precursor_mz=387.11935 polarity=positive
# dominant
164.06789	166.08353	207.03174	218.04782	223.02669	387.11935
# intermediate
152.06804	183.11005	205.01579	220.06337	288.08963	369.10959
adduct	[M+H]+
formula	C17H18ClF3N4O
smiles	O=C(NCC1CCN(CC(F)(F)F)C1)c1cc(-c2ccccc2Cl)n[nH]1
instrument	Orbitrap ID-X
collision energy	NCE 30
